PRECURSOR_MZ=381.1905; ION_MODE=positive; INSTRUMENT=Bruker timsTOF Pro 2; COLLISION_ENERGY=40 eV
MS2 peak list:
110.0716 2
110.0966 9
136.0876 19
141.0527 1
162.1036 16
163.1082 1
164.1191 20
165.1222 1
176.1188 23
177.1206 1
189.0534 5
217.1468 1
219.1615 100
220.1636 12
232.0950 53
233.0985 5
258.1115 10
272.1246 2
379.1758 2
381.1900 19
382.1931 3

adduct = [M+H]+
formula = C19H23F3N4O
smiles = FC(F)(F)c1ccc(OCCN2CCCC(c3nnc4n3CCC4)C2)cc1
